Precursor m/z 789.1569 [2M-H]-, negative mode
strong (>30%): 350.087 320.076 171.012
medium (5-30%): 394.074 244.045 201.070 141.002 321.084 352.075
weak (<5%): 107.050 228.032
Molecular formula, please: C18H18FNO6S. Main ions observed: 350.087 C17H17FNO4S-, 320.076 C16H15FNO3S-, 244.045 C10H11FNO3S-. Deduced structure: COc1ccc(S(=O)(=O)N2CCOCC2c2cccc(F)c2)cc1C(=O)O. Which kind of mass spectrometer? Bruker timsTOF Pro 2. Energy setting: 40 eV. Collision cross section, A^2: 262.1.
